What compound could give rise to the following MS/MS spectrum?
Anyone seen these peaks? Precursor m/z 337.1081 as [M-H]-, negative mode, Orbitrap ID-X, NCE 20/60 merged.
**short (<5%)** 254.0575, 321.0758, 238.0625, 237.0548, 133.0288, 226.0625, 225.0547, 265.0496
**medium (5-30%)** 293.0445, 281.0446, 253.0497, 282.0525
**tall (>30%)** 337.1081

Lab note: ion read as [M-H]-, so M = 337.1081 + 1.0073 = 338.1154 Da.
The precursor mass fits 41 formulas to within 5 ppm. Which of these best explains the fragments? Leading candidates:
C20H18O5 -0.1 ppm, 100%
C18H20F2O2S +0.5 ppm, 100%
C8H18F4N6O2S +1.7 ppm, 97%
Coverage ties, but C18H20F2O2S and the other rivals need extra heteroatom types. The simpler C20H18O5 is right (-0.1 ppm; RDBE 12).
Fragment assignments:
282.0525 C16H10O5-, loss of C4H7
281.0446 C16H9O5-, loss of butene (C4H8)
254.0575 C15H10O4-, loss of C5H7O
253.0497 C15H9O4-, loss of C5H8O
Which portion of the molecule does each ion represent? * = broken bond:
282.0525 *Cc1c(O)cc2occ(-c3ccc(O)cc3)c(=O)c2c1O
281.0446 *Cc1c(O)cc2occ(-c3ccc(O)cc3)c(=O)c2c1O
Confirmed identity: Wighteone, C20H18O5, c1(-c2ccc(O)cc2)coc2cc(O)c(CC=C(C)C)c(O)c2c1=O
Compound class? Phenylpropanoids and polyketides > Isoflavonoids
